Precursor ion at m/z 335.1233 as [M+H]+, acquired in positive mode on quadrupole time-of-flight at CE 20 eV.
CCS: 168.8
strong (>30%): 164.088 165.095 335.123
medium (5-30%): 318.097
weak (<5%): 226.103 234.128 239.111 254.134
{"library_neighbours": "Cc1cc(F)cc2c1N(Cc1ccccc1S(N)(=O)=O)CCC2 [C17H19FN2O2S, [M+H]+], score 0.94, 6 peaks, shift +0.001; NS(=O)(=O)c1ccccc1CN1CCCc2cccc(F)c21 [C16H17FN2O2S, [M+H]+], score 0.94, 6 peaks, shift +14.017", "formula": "C17H19FN2O2S", "fragments": "318.097 C17H17FNO2S+, 254.134 C17H17FN+, 226.103 C15H13FN+, 164.088 C10H11FN+", "rdbe": "9", "groups": "aniline nitrogen, sulfonamide, benzene ring, aryl fluoride", "smiles": "Cc1cc(F)c2c(c1)CCCN2Cc1ccccc1S(N)(=O)=O", "name": "2-[(8-fluoro-6-methyl-1,2,3,4-tetrahydroquinolin-1-yl)methyl]benzene-1-sulfonamide"}
